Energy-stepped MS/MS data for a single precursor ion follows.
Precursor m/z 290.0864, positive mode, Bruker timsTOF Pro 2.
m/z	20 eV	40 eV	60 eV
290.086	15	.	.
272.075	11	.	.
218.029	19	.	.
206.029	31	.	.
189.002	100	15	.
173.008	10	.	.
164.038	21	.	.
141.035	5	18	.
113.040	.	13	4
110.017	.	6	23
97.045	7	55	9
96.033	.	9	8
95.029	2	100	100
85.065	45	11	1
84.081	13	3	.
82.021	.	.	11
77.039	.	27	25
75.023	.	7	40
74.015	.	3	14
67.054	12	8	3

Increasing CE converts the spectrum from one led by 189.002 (C7H6FO3S+) to one led by 95.029 (C6H4F+).
ADDUCT	[M+H]+
FORMULA	C12H16FNO4S
SMILES	COc1ccc(F)cc1S(=O)(=O)NCC1CCCO1
NAME	5-fluoro-2-methoxy-N-[(oxolan-2-yl)methyl]benzene-1-sulfonamide
